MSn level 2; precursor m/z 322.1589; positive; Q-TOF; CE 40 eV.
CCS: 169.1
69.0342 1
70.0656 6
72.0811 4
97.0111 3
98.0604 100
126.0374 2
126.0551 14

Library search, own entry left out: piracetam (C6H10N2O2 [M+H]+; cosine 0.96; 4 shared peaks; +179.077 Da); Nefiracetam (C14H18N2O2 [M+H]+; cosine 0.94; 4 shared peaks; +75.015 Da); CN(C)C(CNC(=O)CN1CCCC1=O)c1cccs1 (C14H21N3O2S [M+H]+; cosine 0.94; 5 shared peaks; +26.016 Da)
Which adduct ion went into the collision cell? [M+H]+
Formulas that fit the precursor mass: C16H23N3O2S (+1.6 ppm), C13H24FN3O3S (-1.9 ppm), C21H20FNO (-4.0 ppm), C18H24ClNO2 (+6.4 ppm), C9H20FN9OS (+6.4 ppm); 33 CHNOPSFCl formulas within 10 ppm
Elemental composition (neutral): C16H23N3O2S
Formula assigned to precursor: C16H24N3O2S+
Annotated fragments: 126.0551 C6H8NO2+, 98.0604 C5H8NO+, 72.0811 C4H10N+, 70.0656 C4H8N+
Determine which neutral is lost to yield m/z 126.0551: C10H16N2S
Key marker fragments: 70.0656 = pyrrolinium (proline/pyrrolidine immonium)
Detected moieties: amide, lactam, tertiary amine, pyrrolidine, thiophene
Tentative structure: O=C(CN1CCCC1=O)NCC(c1cccs1)N1CCCC1
